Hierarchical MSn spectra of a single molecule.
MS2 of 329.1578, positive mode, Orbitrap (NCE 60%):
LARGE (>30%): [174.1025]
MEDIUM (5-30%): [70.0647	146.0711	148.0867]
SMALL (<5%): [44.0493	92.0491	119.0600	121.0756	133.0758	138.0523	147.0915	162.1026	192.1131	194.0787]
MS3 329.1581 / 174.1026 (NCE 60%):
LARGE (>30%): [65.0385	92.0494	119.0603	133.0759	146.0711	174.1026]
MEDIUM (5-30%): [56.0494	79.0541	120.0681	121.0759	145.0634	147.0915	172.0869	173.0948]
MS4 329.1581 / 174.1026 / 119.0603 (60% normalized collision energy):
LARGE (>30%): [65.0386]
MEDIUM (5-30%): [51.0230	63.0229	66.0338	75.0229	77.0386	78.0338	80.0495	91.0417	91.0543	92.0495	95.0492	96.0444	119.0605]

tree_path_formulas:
C15H20F3N4O+, minus C5H8F3NO gives C10H12N3+, minus C3H5N gives C7H7N2+
1. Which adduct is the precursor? [M+H]+
2. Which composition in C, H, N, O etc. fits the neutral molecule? C15H19F3N4O
3. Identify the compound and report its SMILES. CN(C(=O)CCC(F)(F)F)C1CN(c2cc3c(nn2)CCC3)C1
